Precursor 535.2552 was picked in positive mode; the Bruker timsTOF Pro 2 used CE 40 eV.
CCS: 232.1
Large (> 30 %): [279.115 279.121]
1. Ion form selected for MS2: [2M+Na]+
2. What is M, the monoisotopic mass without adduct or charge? 256.1324
3. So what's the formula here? C14H16N4O
